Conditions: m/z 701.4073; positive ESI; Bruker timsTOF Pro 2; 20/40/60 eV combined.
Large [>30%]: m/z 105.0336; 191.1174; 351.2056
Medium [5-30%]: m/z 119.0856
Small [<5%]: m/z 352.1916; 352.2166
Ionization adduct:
[2M+H]+
Which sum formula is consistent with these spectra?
C22H26N2O2
Fragment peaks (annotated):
351.2056 C22H27N2O2+, 191.1174 C11H15N2O+, 119.0856 C9H11+, 105.0336 C7H5O+
Give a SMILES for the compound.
Cc1ccc(CCC(=O)N2CCN(C(=O)c3ccccc3)CC2)c(C)c1
